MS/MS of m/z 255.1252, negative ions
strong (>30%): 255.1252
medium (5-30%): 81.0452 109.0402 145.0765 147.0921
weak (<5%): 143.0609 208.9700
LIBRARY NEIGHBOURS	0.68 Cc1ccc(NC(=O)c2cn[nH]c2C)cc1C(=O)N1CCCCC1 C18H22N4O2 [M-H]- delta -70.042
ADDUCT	[M-H]-
NEUTRAL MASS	256.1324
FORMULA	C14H16N4O
SMILES	Cc1[nH]ncc1C(=O)N1CCCC1c1cccnc1
INSTRUMENT	Orbitrap ID-X
COLLISION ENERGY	stepped or merged NCE 20/45/60
